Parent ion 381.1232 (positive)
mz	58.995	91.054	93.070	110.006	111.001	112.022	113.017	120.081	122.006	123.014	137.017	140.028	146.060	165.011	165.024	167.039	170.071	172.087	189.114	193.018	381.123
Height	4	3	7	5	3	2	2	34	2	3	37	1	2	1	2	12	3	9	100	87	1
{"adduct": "[M+H]+", "neutral_mass": "380.1168", "candidate_formulas": "C9H17F5N8OS (-1.8 ppm), C17H16N8OS (-2.2 ppm), C13H18F2N4O7 (+4.1 ppm); 78 CHNOPSFCl formulas within 5 ppm", "formula": "C17H16N8OS", "fragments": "193.018 C7H5N4OS+; 189.114 C10H13N4+; 172.087 C10H10N3+; 167.039 C6H7N4S+; 120.081 C8H10N+; 93.070 C7H9+; 91.054 C7H7+", "smiles": "O=C(NCc1ccccc1Cn1cncn1)Nc1cn[nH]c1-c1nccs1", "instrument": "Orbitrap ID-X", "collision_energy": "merged NCE 15/20/60"}
